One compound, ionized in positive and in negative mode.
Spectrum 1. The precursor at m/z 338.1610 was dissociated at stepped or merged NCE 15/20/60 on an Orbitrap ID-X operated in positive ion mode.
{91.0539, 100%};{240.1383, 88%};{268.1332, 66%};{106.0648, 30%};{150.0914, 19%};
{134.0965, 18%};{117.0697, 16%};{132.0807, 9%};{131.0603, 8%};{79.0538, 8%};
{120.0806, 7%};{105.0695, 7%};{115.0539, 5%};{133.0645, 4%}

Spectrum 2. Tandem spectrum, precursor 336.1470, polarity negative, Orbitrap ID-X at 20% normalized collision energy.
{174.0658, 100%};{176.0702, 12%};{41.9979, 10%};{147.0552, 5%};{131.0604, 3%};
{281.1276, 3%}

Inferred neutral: 337.1537 from 338.1610 as [M+H]+, 337.1543 from 336.1470 as [M-H]-
1. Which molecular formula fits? C18H19N5O2
2. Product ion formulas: from the [M+H]+ precursor, 268.1332 C17H18NO2+; 240.1383 C16H18NO+; 150.0914 C9H12NO+; 106.0648 C7H8N+; 91.0539 C7H7+
3. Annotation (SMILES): O=C(NC(CO)Cc1ccccc1)C(c1ccccc1)n1cnnn1
